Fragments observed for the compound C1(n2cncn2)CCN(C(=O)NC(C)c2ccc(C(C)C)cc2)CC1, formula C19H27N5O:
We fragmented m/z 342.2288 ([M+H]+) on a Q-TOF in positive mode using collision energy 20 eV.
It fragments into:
strong: 147.117	196.120
medium: 179.093
weak: 84.081
CCS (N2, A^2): 177.4
